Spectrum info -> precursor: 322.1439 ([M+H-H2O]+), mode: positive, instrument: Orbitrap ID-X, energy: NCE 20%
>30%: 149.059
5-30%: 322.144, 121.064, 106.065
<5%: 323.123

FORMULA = C20H21NO4
PRECURSOR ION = C20H20NO3+
FRAGMENTS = 149.059 C9H9O2+, 121.064 C8H9O+, 106.065 C7H8N+
SMILES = CCOc1ccccc1C(=O)NCC(C)(O)c1cc2ccccc2o1
NAME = N-[2-(1-benzofuran-2-yl)-2-hydroxypropyl]-2-ethoxybenzamide
